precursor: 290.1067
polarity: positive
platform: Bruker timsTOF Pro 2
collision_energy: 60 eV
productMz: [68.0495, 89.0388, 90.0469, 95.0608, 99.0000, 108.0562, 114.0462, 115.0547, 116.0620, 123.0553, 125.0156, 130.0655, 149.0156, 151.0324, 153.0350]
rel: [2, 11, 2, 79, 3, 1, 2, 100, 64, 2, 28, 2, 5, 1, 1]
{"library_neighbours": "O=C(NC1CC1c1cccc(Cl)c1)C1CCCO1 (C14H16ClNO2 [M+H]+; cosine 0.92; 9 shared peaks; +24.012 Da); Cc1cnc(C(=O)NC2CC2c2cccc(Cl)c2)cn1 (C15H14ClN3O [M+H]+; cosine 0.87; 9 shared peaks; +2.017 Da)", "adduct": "[M+H]+", "neutral_mass": "289.0982", "formula": "C15H16ClN3O", "precursor_ion": "C15H17ClN3O+", "fragments": "149.0156 C9H6Cl+, 125.0156 C7H6Cl+, 116.0620 C9H8+, 115.0547 C9H7+, 95.0608 C5H7N2+, 89.0388 C7H5+", "smiles": "Cn1cc(CC(=O)NC2CC2c2cccc(Cl)c2)cn1"}
